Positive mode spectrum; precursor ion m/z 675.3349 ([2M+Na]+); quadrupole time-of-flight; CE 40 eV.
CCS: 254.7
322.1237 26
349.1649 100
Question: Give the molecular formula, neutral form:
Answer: C18H22N4O2
